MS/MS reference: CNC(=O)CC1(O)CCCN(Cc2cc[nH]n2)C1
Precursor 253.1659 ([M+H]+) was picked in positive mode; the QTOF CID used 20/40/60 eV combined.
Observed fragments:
major (>30%): 81.0453	96.0815	155.1183	176.1186	235.1558	253.1665 | moderate (5-30%): 79.0549	80.0502	110.0700	124.0759	138.0917	162.1030	180.1136	204.1136 | minor (<5%): 94.0655	222.1246
Collision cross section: 157.4
